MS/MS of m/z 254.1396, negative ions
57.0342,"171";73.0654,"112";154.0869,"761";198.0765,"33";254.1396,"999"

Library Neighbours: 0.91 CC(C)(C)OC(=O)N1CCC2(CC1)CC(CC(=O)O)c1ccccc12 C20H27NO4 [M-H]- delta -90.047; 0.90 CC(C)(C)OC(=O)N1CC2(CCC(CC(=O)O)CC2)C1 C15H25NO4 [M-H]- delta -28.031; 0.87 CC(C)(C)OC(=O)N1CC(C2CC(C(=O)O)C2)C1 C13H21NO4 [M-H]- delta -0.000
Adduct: [M-H]-
Formula: C13H21NO4
Groups: carboxylic acid; carbamate; piperidine
Smiles: CC(C)(C)OC(=O)N1CC2CCC(C1)C2C(=O)O
Instrument: Orbitrap ID-X
Collision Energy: stepped or merged NCE 20/45/60
